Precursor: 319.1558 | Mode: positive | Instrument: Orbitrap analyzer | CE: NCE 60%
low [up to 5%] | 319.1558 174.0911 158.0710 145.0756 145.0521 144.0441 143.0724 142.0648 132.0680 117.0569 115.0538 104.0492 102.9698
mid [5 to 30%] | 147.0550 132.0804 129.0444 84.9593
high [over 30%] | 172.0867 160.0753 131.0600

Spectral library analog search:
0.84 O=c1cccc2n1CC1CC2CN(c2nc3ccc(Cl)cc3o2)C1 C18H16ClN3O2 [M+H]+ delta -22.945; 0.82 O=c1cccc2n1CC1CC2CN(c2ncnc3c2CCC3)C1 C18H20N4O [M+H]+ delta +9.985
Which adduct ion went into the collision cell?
[M+H]+
Formula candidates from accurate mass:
C16H27FOS2 (-0.7 ppm), C19H18N4O (+1.5 ppm), C17H23N2O2P (-3.7 ppm); 20 CHNOPSFCl formulas within 5 ppm
State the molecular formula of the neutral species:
C19H18N4O
Please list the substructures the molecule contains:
benzene ring; pyridine; piperidine
SMILES:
O=c1cccc2n1CC1CC2CN(c2cnc3ccccc3n2)C1
